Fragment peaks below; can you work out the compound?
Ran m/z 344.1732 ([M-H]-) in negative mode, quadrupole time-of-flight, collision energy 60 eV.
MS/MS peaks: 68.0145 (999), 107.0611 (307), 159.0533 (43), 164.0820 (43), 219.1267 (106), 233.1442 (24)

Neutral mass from [M-H]-: 344.1732 + 1.0073 = 345.1805 Da.
Against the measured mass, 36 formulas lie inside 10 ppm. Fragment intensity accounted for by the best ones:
C17H23N5O3 +1.1 ppm, 100%
C14H24FN5O4 -2.2 ppm, 100%
C15H28N3O4P -3.7 ppm, 100%
C11H24N9O2P +4.1 ppm, 100%
Coverage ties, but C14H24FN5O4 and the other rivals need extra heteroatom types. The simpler C17H23N5O3 is right (+1.1 ppm; RDBE 9).
Candidate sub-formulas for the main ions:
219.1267 C11H15N4O-, loss of C6H7NO2
164.0820 C8H10N3O-, loss of C9H12N2O2
107.0611 C6H7N2-, loss of C11H15N3O3
68.0145 C3H2NO-, loss of C14H20N4O2
Proposed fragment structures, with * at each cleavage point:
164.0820 *N1CCN(Cc2ccon2)CC1
68.0145 *c1ccon1
Correct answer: CC1Cc2c(C(=O)N3CCN(Cc4ccon4)CC3)n[nH]c2C(C)O1 with formula C17H23N5O3
